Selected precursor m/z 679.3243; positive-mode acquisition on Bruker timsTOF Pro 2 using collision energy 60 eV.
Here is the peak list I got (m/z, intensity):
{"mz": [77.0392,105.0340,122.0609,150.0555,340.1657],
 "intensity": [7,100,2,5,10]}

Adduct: [2M+H]+
Formula: C19H21N3O3
Precursor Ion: C38H43N6O6+
Diagnostic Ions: 105.0340 = benzoyl, 77.0392 = phenyl
Smiles: CCc1cc(C(=O)N2CCN(C(=O)c3ccccc3)CC2)cc(=O)[nH]1
